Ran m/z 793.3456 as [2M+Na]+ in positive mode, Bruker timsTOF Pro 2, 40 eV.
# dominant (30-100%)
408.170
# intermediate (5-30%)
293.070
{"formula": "C16H27N5O4S"}
